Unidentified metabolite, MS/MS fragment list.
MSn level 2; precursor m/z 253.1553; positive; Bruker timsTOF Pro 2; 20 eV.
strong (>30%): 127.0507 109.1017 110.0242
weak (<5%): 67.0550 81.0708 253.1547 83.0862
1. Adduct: [M+H]+
2. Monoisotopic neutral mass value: 252.1474
3. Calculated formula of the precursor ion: C13H21N2O3+
4. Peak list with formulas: 127.0507 C5H7N2O2+, 110.0242 C5H4NO2+, 109.1017 C8H13+
5. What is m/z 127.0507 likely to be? C5H7N2O2+
6. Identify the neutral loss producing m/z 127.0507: C8H14O
7. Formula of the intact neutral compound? C13H20N2O3
8. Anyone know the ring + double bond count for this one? 5
9. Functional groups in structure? amide; alcohol
10. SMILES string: Cc1conc1C(=O)NC1(CO)CCCC1(C)C
11. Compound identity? N-[1-(hydroxymethyl)-2,2-dimethylcyclopentyl]-4-methyl-1,2-oxazole-3-carboxamide
